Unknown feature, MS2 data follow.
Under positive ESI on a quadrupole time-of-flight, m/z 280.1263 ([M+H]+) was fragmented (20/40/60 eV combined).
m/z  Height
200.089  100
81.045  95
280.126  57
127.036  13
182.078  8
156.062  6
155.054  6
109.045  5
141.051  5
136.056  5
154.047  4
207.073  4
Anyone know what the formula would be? C14H15F2N3O. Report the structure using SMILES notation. Fc1ccc(C2CN(Cc3c[nH]cn3)CCO2)c(F)c1.
